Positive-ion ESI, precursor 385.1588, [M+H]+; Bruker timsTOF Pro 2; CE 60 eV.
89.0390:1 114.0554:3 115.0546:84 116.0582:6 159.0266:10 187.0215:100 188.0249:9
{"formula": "C21H24N2O3S", "fragments": "187.0215 C11H7OS+; 159.0266 C10H7S+", "smiles": "O=C(c1ccc(-c2ccccc2)s1)N1CCCC(C(=O)N2CCOCC2)C1", "name": "4-[1-(5-phenylthiophene-2-carbonyl)piperidine-3-carbonyl]morpholine"}
